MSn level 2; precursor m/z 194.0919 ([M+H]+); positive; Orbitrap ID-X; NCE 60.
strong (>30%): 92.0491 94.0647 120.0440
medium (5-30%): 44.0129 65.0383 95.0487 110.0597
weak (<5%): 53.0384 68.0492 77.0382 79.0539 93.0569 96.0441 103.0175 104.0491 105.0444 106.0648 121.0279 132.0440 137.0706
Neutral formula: C9H11N3O2
What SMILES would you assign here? N(C(=O)CN)c1ccc(C(N)=O)cc1
Q: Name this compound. 4-(2-aminoacetamido)benzamide
